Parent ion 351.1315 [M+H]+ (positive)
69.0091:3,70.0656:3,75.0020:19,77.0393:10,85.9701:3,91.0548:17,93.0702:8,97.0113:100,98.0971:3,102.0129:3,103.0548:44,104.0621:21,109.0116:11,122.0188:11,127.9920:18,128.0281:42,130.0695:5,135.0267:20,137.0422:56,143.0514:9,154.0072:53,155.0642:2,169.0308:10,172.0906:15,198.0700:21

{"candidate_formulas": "C12H19FN4O7 (+1.3 ppm), C10H21F3N4O4S (+1.9 ppm), C16H22N4OS2 (+2.1 ppm), C15H24ClFN2O2S (+3.2 ppm); 85 CHNOPSFCl formulas within 10 ppm", "formula": "C16H22N4OS2", "smiles": "CCC(CC)c1nnc(NC(=O)N2CCCC2c2cccs2)s1", "instrument": "Bruker timsTOF Pro 2", "collision_energy": "60 eV", "ccs": "183.5"}
